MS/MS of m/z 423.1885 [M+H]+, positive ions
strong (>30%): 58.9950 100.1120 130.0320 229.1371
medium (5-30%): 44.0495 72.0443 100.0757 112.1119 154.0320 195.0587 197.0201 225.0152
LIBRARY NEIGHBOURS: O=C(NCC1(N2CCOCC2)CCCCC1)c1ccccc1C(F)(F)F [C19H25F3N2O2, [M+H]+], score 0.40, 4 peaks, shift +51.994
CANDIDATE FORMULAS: C20H30N4O2S2 (+0.5 ppm), C18H32FN2O4PS (+1.8 ppm), C19H26N4O7 (+2.5 ppm), C22H31ClN2O2S (+4.1 ppm), C17H29ClF2N6S (-4.4 ppm); 80 CHNOPSFCl formulas within 5 ppm
FORMULA: C20H30N4O2S2
PRECURSOR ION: C20H31N4O2S2+
FRAGMENTS: 229.1371 C11H21N2OS+; 225.0152 C9H9N2OS2+; 195.0587 C9H11N2OS+; 154.0320 C7H8NOS+; 130.0320 C5H8NOS+; 100.1120 C6H14N+; 72.0443 C3H6NO+; 58.9950 C2H3S+
SMILES: N1(CCNC(=O)C(C)SCc2nc3sc(C)c(C)c3c(=O)[nH]2)CCCC(C)C1
INSTRUMENT: Orbitrap ID-X, MSn scans merged into one pseudo-MS2
COLLISION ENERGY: merged NCE 20/30/40/60
